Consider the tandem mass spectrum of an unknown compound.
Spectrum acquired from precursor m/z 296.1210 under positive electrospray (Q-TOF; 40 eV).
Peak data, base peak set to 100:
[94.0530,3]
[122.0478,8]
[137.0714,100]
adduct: [M+H]+
precursor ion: C14H16F2N3O2+
formula: C14H15F2N3O2
rdbe: 8
smiles: COc1c(F)cc(NC(=O)c2cc(C(C)C)[nH]n2)cc1F
